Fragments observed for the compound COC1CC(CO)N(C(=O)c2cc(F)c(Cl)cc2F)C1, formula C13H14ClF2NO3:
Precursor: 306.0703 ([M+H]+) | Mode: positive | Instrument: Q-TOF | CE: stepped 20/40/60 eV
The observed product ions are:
* 82.0656,6
* 96.9844,5
* 112.0125,3
* 114.0923,4
* 146.9815,32
* 174.9776,100
* 248.0289,6
* 274.0449,13
* 288.0602,13
* 306.0706,31
CCS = 162.3
